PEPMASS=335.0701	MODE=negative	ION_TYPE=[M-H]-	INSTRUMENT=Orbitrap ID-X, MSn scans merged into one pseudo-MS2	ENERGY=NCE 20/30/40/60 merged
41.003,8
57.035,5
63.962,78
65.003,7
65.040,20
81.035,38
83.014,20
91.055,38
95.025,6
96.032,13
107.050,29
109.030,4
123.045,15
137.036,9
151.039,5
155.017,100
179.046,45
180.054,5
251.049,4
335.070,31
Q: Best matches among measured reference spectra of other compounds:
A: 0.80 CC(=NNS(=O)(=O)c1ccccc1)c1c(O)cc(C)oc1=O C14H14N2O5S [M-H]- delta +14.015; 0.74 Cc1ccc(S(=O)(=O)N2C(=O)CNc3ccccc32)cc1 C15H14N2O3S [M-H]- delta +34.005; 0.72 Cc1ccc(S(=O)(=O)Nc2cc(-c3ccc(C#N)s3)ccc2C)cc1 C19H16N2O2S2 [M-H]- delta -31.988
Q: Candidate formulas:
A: C9H14F5N4O2P (-0.2 ppm), C14H18ClFO6 (-0.6 ppm), C15H16N2O5S (-1.8 ppm), C21H11F3O (+3.5 ppm); 51 CHNOPSFCl formulas within 5 ppm
Q: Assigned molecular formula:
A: C15H16N2O5S
Q: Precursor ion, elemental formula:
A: C15H15N2O5S-
Q: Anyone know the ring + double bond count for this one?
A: 9
Q: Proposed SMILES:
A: CC(=O)c1c(NNS(=O)(=O)c2ccc(C)cc2)oc(C)cc1=O
